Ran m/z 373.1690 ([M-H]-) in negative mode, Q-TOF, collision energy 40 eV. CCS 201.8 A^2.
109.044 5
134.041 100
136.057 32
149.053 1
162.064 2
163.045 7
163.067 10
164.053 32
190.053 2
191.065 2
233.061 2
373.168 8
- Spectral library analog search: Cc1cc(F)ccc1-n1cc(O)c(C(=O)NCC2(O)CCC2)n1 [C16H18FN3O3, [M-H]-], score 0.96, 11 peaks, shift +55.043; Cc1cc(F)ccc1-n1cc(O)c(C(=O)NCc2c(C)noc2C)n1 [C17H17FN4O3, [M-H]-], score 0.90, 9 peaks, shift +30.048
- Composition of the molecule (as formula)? C19H23FN4O3
- Loss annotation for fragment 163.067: C10H14N2O3
- Predicted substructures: amide, benzene ring, piperidine, pyrazole, aryl fluoride
- Give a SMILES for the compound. CC(=O)N1CCC(CNC(=O)c2nn(-c3ccc(F)cc3C)cc2O)CC1
- Exam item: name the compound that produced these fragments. N-[(1-acetylpiperidin-4-yl)methyl]-1-(4-fluoro-2-methylphenyl)-4-hydroxy-1H-pyrazole-3-carboxamide
